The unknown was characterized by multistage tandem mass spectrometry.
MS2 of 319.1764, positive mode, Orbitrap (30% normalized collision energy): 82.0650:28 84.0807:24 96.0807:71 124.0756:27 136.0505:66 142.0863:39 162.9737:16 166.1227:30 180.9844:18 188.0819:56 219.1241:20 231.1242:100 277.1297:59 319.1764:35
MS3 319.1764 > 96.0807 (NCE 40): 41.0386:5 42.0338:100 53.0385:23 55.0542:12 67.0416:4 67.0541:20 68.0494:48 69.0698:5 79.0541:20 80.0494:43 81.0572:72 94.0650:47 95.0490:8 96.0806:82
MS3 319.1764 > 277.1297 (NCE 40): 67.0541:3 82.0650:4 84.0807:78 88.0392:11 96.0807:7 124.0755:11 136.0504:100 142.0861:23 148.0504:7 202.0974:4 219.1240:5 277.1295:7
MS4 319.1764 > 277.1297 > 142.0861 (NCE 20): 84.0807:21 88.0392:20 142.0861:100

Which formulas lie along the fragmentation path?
C16H23N4O3+ -(C10H13N3O3)-> C6H10N+
C16H23N4O3+ -(C3H6)-> C13H17N4O3+ -(C6H5N3O)-> C7H12NO2+
Adduct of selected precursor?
[M+H]+
Formula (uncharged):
C16H22N4O3
Output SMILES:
CCCOCC(=O)N1CCC(n2c(=O)[nH]c3cccnc32)CC1
